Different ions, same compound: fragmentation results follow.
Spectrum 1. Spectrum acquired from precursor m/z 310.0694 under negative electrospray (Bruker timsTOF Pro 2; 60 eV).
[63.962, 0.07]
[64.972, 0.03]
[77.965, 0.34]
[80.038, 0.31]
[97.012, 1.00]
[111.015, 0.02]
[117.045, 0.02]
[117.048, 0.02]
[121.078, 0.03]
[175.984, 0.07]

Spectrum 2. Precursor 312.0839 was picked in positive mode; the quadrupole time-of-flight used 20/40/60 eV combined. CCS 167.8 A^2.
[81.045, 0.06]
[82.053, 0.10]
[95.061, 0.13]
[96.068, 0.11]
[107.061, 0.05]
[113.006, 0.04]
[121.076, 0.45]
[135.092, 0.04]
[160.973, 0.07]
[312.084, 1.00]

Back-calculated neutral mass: 311.0767 from 310.0694 as [M-H]-, 311.0766 from 312.0839 as [M+H]+.
FORMULA: C13H17N3O2S2
FRAGMENTS: from the [M+H]+ precursor, 160.973 C5H5O2S2+, 121.076 C7H9N2+, 96.068 C5H8N2+, 95.061 C5H7N2+, 82.053 C4H6N2+
SMILES: Cc1ccc(S(=O)(=O)NCC2CCc3nccn3C2)s1
